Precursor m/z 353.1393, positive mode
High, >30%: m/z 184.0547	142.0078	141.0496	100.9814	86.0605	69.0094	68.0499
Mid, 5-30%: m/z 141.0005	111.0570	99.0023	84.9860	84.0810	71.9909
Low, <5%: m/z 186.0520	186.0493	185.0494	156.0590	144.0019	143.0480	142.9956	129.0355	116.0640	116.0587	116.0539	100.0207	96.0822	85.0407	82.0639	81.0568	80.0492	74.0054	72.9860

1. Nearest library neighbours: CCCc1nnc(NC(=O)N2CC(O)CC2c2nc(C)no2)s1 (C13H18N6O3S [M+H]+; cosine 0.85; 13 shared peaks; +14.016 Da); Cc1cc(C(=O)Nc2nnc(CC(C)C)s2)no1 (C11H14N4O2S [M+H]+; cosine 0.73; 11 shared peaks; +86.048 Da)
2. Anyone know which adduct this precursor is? [M+H]+
3. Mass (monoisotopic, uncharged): 352.1318
4. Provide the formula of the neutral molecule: C14H20N6O3S
5. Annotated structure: Cc1noc(C2CC(O)CN2C(=O)Nc2nnc(CC(C)C)s2)n1
6. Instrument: Bruker timsTOF Pro 2
7. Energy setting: 60 eV
8. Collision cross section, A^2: 185.4
